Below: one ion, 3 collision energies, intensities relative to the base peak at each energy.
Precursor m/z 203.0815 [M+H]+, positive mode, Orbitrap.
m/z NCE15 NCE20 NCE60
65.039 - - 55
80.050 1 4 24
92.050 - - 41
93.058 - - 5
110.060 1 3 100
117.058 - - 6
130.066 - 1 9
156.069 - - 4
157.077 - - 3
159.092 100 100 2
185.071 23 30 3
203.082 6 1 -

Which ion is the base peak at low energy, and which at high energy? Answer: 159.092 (C10H11N2+) and 110.060 (C6H8NO+), respectively.
Assign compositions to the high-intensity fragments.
185.071 C11H9N2O+, 159.092 C10H11N2+, 110.060 C6H8NO+, 92.050 C6H6N+, 80.050 C5H6N+, 65.039 C5H5+
Based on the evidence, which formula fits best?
C11H10N2O2
Suggested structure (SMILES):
O=C(O)c1cccn1Cc1ccccn1
